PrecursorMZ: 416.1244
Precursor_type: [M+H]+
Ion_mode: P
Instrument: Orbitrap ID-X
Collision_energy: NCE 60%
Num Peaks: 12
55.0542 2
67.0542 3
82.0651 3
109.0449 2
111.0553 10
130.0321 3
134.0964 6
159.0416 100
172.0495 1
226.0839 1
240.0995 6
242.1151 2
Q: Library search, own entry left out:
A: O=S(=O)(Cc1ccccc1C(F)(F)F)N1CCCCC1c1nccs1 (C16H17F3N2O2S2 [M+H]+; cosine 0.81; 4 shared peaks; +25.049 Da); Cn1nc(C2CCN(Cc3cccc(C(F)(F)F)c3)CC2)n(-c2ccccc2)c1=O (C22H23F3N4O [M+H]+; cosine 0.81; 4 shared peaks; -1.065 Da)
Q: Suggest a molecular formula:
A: C18H20F3N3O3S
Q: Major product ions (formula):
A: 159.0416 C8H6F3+, 111.0553 C5H7N2O+
Q: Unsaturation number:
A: 9
Q: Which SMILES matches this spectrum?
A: Cc1ccc(OCC2CCN(S(=O)(=O)Cc3cccc(C(F)(F)F)c3)C2)nn1
